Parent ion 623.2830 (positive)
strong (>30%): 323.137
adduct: [2M+Na]+
formula: C17H20N2O3
instrument: Bruker timsTOF Pro 2
collision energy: 20/40/60 eV combined
ccs: 252.2
